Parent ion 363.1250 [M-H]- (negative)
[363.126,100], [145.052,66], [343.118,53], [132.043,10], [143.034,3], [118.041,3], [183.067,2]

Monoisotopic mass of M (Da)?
364.1311
Possible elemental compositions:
C12H27ClFN2O5P (-2.0 ppm), C18H16F4N4 (+3.2 ppm), C11H26ClFN4O4S (-6.7 ppm), C17H20F4O4 (+6.9 ppm); 106 CHNOPSFCl formulas within 10 ppm
Determine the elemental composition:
C18H16F4N4
What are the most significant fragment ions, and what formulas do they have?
343.118 C18H14F3N4-, 145.052 C7H5N4-
Ring/double-bond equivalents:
11
Can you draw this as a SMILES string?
FC(F)(F)c1ccccc1C1(F)CCN(c2ncnc3[nH]ccc23)CC1
Which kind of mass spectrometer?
Bruker timsTOF Pro 2
Energy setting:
stepped 20/40/60 eV
Collision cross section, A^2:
180.7
